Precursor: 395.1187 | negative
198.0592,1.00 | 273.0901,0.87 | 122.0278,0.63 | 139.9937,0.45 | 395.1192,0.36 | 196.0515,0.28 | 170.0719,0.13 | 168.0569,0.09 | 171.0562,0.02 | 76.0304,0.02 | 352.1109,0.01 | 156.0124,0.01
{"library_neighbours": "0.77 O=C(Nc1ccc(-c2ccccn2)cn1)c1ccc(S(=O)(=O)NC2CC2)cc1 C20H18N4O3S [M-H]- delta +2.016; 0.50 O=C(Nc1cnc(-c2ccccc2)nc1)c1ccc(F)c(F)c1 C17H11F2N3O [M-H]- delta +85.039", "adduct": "[M-H]-", "formula": "C20H20N4O3S", "smiles": "c1ccnc(-c2ccc(NC(=O)c3ccc(S(=O)(=O)NC(C)C)cc3)nc2)c1", "instrument": "Bruker timsTOF Pro 2", "collision_energy": "40 eV", "ccs": "219.0"}
